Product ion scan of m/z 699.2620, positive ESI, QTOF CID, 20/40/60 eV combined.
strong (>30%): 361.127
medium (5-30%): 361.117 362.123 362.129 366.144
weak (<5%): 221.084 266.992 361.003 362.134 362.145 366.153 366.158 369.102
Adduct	[2M+Na]+
Formula	C18H18N4O3
Fragments	361.127 C18H18N4NaO3+
Groups	amide, benzene ring, pyridine, pyrimidine
Smiles	CC(C(=O)Nc1cnc2c(c1)c(=O)n(C)c(=O)n2C)c1ccccc1
